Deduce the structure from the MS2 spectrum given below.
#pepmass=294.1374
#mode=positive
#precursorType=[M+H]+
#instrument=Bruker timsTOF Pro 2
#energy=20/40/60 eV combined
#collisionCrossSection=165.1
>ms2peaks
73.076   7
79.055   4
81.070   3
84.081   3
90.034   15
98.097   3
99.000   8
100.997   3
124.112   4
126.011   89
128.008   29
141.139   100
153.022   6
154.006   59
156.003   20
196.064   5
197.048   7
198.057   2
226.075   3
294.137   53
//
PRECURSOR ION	C15H21ClN3O+
FORMULA	C15H20ClN3O
GROUPS	amide; secondary amine; pyridine; aryl chloride
SMILES	O=C(Cc1ccc(Cl)cn1)N1CCNCCC12CCC2
